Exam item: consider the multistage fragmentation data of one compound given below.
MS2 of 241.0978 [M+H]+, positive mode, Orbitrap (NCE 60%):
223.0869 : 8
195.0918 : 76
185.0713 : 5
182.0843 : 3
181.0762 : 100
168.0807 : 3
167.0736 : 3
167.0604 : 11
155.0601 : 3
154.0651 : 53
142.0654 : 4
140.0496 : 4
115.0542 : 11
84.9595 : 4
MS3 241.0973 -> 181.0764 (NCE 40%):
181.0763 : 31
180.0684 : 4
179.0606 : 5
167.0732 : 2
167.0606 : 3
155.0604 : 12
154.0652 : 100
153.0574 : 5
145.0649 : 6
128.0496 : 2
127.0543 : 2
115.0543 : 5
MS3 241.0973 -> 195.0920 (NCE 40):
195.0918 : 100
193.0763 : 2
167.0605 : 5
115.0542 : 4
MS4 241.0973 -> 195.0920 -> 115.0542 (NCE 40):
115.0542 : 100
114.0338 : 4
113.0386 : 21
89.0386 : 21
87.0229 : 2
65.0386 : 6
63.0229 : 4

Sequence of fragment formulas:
C14H13N2O2+ -(C2H4O2)-> C12H9N2+
C14H13N2O2+ -(CH2O2)-> C13H11N2+
- What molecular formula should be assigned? C14H12N2O2
- Natural-product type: Alkaloids / Tryptophan alkaloids / Carboline alkaloids
- Putative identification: 3-(9H-pyrido(3,4-b)indol-1-yl)propanoic acid
- Proposed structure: O=C(O)CCc1nccc2c1[nH]c1ccccc12
- Known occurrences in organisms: Picrasma quassioides, Eurycoma longifolia, Aerva lanata, Eurycoma harmandiana and others
